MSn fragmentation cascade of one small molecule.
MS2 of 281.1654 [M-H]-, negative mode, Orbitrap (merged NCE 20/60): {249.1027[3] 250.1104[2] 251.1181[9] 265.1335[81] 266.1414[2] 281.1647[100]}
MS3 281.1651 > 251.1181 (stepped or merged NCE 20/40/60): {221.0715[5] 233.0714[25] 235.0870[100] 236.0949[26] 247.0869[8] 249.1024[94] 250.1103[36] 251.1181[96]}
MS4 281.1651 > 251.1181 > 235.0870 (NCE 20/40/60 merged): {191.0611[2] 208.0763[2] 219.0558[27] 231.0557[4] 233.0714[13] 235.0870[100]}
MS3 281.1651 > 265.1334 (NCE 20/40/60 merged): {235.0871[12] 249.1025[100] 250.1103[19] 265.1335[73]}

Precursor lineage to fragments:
C18H21N2O- -(C2H6)-> C16H15N2O- -(CH4)-> C15H11N2O-
C18H21N2O- -(CH4)-> C17H17N2O-
- what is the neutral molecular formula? C18H22N2O
- Class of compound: Benzenoids > Benzene and substituted derivatives > Phenylpropanes
- What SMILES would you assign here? CC(C)(C)c1cc(C=C(C#N)C#N)cc(C(C)(C)C)c1O
- Known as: Malonoben
